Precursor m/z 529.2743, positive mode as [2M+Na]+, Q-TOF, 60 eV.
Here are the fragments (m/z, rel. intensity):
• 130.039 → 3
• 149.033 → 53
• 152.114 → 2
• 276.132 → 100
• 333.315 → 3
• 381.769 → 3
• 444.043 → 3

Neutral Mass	253.1426
Formula	C12H19N3O3
Fragments	276.132 C12H19N3NaO3+
Smiles	CCC(CC)(CNC(=O)c1cc(C)[nH]n1)C(=O)O
